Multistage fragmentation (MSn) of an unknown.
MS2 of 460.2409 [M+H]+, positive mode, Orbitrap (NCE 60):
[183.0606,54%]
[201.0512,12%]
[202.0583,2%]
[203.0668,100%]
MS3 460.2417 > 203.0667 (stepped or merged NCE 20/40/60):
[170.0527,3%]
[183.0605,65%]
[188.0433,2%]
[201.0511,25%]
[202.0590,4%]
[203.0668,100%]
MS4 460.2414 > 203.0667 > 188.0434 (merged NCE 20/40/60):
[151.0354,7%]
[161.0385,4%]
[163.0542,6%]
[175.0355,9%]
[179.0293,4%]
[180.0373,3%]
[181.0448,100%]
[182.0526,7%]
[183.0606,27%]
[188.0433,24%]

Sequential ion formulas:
C25H32F2N3O3+ -(C12H23N3O3)-> C13H9F2+ -(CH3)-> C12H6F2+
FORMULA: C25H31F2N3O3
SMILES: N1(C(c2ccc(F)cc2)c2ccc(F)cc2)CCN(C(=O)NC(C(=O)OC)C(C)CC)CC1
NAME: C25H31F2N3O3
